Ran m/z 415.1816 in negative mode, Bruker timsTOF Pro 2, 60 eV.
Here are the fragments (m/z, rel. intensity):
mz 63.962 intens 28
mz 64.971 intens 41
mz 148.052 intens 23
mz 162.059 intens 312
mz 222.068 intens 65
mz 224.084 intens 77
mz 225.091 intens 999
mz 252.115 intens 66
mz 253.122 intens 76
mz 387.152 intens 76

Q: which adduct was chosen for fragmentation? [M-H]-
What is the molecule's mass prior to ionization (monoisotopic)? 416.1882
Anyone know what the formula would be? C21H28N4O3S
Calc. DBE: 10
Write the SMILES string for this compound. Cn1nc(C2CCC2)cc1NC(=O)c1cccc(S(=O)(=O)N2CCCCCC2)c1
